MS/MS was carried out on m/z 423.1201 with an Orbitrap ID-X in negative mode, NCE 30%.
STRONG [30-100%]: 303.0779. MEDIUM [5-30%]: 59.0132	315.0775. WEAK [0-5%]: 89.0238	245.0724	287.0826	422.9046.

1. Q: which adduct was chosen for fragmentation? [M-H]-
2. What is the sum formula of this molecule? C21H25ClO7
3. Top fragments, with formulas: 315.0775 C18H16ClO3-, 303.0779 C17H16ClO3-, 59.0132 C2H3O2-
4. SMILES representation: CCOc1ccc(Cc2cc(C3(O)OC(CO)C(O)C(O)C3O)ccc2Cl)cc1
5. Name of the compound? Dapagliflozin impurity
